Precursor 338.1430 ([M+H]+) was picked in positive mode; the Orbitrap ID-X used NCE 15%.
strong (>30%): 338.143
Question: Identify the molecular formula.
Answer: C18H19N5S
